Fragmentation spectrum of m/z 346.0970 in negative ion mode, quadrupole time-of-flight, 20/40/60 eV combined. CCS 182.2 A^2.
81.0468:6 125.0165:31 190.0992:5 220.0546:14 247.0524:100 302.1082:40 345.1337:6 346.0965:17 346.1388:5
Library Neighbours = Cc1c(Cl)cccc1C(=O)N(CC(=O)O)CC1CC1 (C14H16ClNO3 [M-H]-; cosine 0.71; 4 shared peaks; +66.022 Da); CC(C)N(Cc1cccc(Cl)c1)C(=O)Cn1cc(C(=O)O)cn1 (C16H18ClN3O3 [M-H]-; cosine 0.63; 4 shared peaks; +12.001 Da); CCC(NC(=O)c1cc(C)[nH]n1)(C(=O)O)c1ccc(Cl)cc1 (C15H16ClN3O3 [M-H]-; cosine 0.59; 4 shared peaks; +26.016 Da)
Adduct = [M-H]-
Neutral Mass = 347.1037
Candidate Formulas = C16H10FN9 (-0.1 ppm), C17H18ClN3O3 (+1.7 ppm), C13H22ClF3NO2P (+4.0 ppm), C10H17N7O5S (+8.9 ppm), C8H19F2N7O2S2 (+9.5 ppm); 84 CHNOPSFCl formulas within 10 ppm
Formula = C17H18ClN3O3
Smiles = c1cccc(Cl)c1CN(CC1CC1)C(=O)c1c(C(=O)O)cnn1C
